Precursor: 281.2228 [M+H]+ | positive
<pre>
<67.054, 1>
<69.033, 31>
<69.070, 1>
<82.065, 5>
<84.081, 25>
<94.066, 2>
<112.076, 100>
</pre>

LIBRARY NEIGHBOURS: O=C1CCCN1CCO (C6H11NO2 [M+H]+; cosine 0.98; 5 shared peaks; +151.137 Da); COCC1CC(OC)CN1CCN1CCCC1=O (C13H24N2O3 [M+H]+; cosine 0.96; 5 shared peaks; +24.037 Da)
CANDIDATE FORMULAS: C16H28N2O2 (+1.6 ppm), C11H29ClN6 (+4.6 ppm), C9H25FN8O (+7.1 ppm); 5 CHNOPSFCl formulas within 10 ppm
FORMULA: C16H28N2O2
PRECURSOR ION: C16H29N2O2+
FRAGMENTS: 112.076 C6H10NO+, 84.081 C5H10N+, 82.065 C5H8N+, 69.033 C4H5O+
SMILES: C(CN1CCOC(C2CCCCC2)C1)N1CCCC1=O
INSTRUMENT: Bruker timsTOF Pro 2
COLLISION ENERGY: 60 eV
CCS: 172.1
